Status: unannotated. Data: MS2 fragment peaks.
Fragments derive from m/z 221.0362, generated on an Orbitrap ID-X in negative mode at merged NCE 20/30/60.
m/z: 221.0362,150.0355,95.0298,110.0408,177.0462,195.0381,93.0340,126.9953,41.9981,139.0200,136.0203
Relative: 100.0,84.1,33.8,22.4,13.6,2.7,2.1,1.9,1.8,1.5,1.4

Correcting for [M-H]-, the parent compound comes out at 221.0362 + 1.0073 = 222.0435 Da.
A 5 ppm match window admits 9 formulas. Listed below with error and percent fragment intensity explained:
C5H8ClFN6O +1.2 ppm, 5%
C8H9F3N2S -1.7 ppm, 34%
C10H7FN2O3 -2.7 ppm, 97%
m/z 177.0462 fits C9H6FN2O- from C10H7FN2O3 but has no sub-formula in C8H9F3N2S.
In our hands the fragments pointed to C10H7FN2O3: -2.7 ppm, RDBE 8.
What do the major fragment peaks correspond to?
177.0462 C9H6FN2O-, loss of carbon dioxide (CO2)
95.0298 C6H4F-, loss of C4H2N2O3
Fragment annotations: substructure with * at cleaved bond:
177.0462 *c1nn(-c2ccc(F)cc2)cc1O
95.0298 *c1ccc(F)cc1
Identified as c1cc(-n2cc(O)c(C(=O)O)n2)ccc1F (molecular formula C10H7FN2O3).
